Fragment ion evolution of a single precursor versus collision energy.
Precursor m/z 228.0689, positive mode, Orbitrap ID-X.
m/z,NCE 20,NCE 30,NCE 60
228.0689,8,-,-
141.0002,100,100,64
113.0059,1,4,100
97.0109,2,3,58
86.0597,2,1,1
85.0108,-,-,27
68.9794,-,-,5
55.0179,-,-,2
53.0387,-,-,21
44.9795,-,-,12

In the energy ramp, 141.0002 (C6H5O2S+) starts as the base peak and 113.0059 (C5H5OS+) ends as it.
1. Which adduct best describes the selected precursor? [M+H]+
2. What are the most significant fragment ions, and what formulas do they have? 141.0002 C6H5O2S+; 113.0059 C5H5OS+; 97.0109 C5H5S+; 85.0108 C4H5S+; 53.0387 C4H5+
3. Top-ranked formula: C10H13NO3S
4. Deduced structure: O=C(O)c1ccc(CN2CCOCC2)s1
5. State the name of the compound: 5-(morpholin-4-ylmethyl)thiophene-2-carboxylic acid
